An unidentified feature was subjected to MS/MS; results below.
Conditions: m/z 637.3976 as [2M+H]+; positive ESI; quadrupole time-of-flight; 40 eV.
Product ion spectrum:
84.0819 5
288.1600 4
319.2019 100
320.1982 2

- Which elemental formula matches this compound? C18H26N2O3
- Which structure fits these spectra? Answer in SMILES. CNC1CCCN(C(=O)CCc2ccc3c(c2)OCCCO3)C1
